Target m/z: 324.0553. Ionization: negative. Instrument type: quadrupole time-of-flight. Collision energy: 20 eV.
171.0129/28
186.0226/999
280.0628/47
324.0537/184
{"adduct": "[M-H]-", "neutral_mass": "325.0620", "candidate_formulas": "C14H13ClFN3O3 (-1.1 ppm), C14H15NO6S (+1.7 ppm), C6H15Cl2F2N7O2 (-2.0 ppm), C12H18ClFNO4P (-6.2 ppm), C18H15NOS2 (+9.4 ppm); 82 CHNOPSFCl formulas within 10 ppm", "formula": "C14H15NO6S", "groups": "carboxylic acid, methoxy, sulfonamide, benzene ring, furan", "smiles": "COc1ccc(C(=O)O)cc1S(=O)(=O)NCc1ccoc1C"}
